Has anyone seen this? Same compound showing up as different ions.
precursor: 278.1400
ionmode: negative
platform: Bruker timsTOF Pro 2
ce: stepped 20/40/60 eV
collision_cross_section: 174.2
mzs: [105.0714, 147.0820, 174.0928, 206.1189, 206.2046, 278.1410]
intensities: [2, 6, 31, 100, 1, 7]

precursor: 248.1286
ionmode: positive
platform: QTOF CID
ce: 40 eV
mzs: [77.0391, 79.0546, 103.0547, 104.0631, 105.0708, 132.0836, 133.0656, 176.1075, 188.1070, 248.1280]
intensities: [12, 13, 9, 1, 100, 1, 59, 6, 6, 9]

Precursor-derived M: 279.1473 from 278.1400 as [M-H]-; 279.1475 from 248.1286 as [M+H-CH3OH]+.
Question: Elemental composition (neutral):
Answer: C15H21NO4
Question: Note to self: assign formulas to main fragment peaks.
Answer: from the [M-H]- precursor, 206.1189 C12H16NO2-, 174.0928 C11H12NO-, 147.0820 C10H11O-
Question: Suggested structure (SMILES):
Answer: COCCN(CCC(=O)O)C(=O)c1cc(C)cc(C)c1
